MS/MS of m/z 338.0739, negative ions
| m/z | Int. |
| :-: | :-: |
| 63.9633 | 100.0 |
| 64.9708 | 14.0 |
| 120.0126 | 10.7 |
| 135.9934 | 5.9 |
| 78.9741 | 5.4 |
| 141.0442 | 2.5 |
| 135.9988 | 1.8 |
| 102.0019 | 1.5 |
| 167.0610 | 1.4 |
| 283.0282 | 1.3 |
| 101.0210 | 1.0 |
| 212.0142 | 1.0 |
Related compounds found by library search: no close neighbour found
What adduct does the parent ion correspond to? [M-H]-
Possible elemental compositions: C10H15F2N5O4S (-0.3 ppm), C15H18ClN3O2S (+1.0 ppm), C10H18ClF4N3OS (+4.9 ppm), C15H15ClFN3O3 (+7.6 ppm), C13H17ClF3N3S (+8.2 ppm); 90 CHNOPSFCl formulas within 10 ppm
What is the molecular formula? C15H18ClN3O2S
Write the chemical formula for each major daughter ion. 120.0126 C3H6NO2S-, 78.9741 HNO2S-, 64.9708 HO2S-, 63.9633 O2S-
Proposed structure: N#Cc1cc(Cl)ccc1CN1CCC(S(=O)(=O)NC2CC2)C1
Instrument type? Bruker timsTOF Pro 2
Collision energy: 60 eV
CCS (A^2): 178.5
